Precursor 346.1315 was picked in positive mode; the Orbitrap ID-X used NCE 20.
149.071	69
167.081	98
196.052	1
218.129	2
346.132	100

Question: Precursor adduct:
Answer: [M+H]+
Question: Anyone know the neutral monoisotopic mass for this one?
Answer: 345.1244
Question: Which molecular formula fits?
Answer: C18H20ClN3O2
Question: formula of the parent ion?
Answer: C18H21ClN3O2+
Question: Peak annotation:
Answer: 149.071 C8H9N2O+
Question: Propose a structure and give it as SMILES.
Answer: Cn1nc(C(=O)N2CCC(Oc3ccccc3Cl)C2)cc1C1CC1
